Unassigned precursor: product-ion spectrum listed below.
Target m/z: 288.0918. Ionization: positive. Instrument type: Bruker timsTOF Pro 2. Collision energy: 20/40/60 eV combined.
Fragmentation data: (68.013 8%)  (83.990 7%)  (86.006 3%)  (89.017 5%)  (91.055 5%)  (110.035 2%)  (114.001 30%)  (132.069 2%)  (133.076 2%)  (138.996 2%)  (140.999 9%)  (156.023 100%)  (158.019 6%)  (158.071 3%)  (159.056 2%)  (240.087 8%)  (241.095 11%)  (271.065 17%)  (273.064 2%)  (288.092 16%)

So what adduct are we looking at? [M+H]+. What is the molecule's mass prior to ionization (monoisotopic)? 287.0841. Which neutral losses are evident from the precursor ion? H3N (ammonia) to 271.065, CH4S (methanethiol) to 240.087. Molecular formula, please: C13H13N5OS. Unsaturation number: 10. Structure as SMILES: CSc1n[nH]c(N)c1-c1nc(-c2ccc(C)cc2)no1.
